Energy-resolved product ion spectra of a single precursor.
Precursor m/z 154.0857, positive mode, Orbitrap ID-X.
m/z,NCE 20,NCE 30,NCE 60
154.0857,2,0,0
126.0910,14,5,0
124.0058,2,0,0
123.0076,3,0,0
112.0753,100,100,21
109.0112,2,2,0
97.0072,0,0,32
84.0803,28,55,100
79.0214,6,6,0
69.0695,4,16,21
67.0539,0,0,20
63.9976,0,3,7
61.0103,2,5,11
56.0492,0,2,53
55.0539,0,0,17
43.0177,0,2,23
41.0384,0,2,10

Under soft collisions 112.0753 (C6H10NO+) leads; under hard collisions 84.0803 (C5H10N+) leads.
adduct	[M+H-H2O]+
fragments	126.0910 C7H12NO+; 112.0753 C6H10NO+; 84.0803 C5H10N+; 69.0695 C5H9+; 67.0539 C5H7+; 56.0492 C3H6N+; 55.0539 C4H7+; 43.0177 C2H3O+
formula	C8H13NO3
smiles	CC(=O)N1CCCC(C(=O)O)C1
name	1-acetylpiperidine-3-carboxylic acid
